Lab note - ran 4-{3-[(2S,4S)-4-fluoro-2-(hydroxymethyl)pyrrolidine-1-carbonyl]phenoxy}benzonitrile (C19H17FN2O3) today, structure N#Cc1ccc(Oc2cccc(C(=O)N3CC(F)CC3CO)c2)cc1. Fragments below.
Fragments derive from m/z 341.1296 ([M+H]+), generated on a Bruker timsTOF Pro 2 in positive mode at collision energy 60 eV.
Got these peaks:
{"mzs": [82.0654, 102.0721, 115.0551, 139.0551, 140.0503, 166.0660, 193.0532, 194.0601], "intensities": [28, 28, 94, 445, 999, 978, 81, 51], "ion": ["C5H8N+", "C5H9FN+", "C6H8FO+", "", "", "C9H9FNO+", "C10H8FNO2+", "C13H8NO+"]}
CCS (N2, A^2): 187.1
